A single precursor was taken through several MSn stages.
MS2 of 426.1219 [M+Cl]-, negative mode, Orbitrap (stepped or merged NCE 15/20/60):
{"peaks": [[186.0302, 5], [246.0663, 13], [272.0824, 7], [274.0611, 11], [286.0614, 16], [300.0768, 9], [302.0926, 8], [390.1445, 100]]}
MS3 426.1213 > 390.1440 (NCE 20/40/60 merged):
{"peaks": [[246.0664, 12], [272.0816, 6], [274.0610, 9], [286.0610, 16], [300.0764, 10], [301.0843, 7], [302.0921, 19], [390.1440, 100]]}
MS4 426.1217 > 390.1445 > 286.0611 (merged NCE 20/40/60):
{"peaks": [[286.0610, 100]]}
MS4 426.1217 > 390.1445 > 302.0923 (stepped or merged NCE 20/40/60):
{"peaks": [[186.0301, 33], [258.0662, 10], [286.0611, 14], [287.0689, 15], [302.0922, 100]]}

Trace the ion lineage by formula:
C22H21ClN3O4- -(ClH)-> C22H20N3O4-
Q: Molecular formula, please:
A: C22H21N3O4
Q: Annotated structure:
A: C#Cc1cccc(Nc2ncnc3cc4c(cc23)OCCOCCOCCO4)c1
Q: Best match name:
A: Icotinib
